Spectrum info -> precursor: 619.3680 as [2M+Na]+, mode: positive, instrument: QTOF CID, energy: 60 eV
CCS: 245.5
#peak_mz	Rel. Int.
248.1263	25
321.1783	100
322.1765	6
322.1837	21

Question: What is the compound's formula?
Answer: C15H26N2O4
Question: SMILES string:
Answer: CCOC1CC(C(=O)N2CCCC(O)(CC(=O)NC)C2)C1
